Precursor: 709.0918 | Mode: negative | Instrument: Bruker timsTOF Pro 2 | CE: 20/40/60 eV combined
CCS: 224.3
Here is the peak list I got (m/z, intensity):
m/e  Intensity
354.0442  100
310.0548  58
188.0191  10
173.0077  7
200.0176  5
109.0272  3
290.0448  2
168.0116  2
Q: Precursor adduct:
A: [2M-H]-
Q: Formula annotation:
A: C13H13F4NO4S
Q: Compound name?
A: (3S,4S)-1-(2-fluoro-3-methylbenzenesulfonyl)-4-(trifluoromethyl)pyrrolidine-3-carboxylic acid
Q: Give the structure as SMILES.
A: Cc1cccc(S(=O)(=O)N2CC(C(=O)O)C(C(F)(F)F)C2)c1F
